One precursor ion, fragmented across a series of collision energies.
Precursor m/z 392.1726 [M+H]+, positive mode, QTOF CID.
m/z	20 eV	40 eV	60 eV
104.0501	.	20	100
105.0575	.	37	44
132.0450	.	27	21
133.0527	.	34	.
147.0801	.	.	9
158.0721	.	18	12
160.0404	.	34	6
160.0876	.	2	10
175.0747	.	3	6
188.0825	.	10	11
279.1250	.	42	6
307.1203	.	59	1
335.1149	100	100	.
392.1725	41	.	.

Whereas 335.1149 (C18H15N4O3+) is the most intense fragment under gentle conditions, 104.0501 (C7H6N+) prevails under harsh ones.
Question: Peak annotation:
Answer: 335.1149 C18H15N4O3+; 307.1203 C17H15N4O2+; 279.1250 C16H15N4O+; 188.0825 C10H10N3O+; 160.0876 C9H10N3+; 160.0404 C9H6NO2+; 158.0721 C9H8N3+; 132.0450 C8H6NO+
Question: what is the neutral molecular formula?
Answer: C21H21N5O3
Question: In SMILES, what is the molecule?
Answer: Cn1cnc(-c2ccc(OCC(=O)Nc3cccc(C(=O)NC4CC4)c3)cc2)n1
